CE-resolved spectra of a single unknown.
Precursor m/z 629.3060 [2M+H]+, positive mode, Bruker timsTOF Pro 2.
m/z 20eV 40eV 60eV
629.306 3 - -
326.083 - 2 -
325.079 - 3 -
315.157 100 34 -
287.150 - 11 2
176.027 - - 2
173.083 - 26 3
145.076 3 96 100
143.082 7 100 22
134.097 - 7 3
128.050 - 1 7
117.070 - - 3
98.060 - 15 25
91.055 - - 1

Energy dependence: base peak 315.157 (C15H19N6O2+) at low CE -> 145.076 (C9H9N2+) at high CE.
Best-fit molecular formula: C15H18N6O2
SMILES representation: c1cc(C(C)NC(=O)C2CCCC(=O)N2)ccc1-c1nn[nH]n1
